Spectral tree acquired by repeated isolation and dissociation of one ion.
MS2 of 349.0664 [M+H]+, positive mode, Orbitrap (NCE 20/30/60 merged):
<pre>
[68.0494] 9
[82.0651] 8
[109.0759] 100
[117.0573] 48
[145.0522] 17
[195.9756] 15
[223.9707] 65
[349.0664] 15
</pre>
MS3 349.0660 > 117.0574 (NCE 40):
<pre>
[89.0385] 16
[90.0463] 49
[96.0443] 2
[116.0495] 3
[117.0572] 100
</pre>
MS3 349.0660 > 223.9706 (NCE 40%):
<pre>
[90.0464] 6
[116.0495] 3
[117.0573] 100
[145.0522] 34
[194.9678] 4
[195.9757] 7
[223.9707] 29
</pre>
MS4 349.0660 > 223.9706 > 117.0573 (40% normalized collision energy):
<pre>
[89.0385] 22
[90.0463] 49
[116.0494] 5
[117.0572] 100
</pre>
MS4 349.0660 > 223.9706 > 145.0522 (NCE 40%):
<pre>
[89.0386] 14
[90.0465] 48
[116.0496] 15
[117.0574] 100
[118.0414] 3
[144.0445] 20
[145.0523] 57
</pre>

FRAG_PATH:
C15H18BrN4O+ -(C7H11BrN3O)-> C8H7N+
C15H18BrN4O+ -(C6H11N3)-> C9H7BrNO+ -(CBrO)-> C8H7N+
C15H18BrN4O+ -(C6H11N3)-> C9H7BrNO+ -(Br)-> C9H7NO+
- what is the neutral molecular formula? C15H17BrN4O
- Please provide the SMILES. Cn1cc(CCNC(=O)c2cc(Br)cnc2C2CC2)cn1
- What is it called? 5-bromo-2-cyclopropyl-N-[2-(1-methyl-1H-pyrazol-4-yl)ethyl]pyridine-3-carboxamide
